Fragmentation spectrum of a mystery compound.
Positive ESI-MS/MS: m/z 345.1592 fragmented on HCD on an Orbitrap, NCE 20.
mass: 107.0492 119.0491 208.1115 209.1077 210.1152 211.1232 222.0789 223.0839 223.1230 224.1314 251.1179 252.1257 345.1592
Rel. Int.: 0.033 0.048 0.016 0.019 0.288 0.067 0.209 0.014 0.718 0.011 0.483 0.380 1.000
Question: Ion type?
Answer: [M+H]+
Question: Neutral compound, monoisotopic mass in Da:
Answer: 344.1525
Question: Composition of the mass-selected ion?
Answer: C22H21N2O2+
Question: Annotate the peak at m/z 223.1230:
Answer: C15H15N2+
Question: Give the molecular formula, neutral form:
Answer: C22H20N2O2
Question: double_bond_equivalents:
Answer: 14
Question: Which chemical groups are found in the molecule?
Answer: amide; benzene ring; indole
Question: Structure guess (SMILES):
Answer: CCn1c2ccccc2c2cc(NC(=O)COc3ccccc3)ccc21
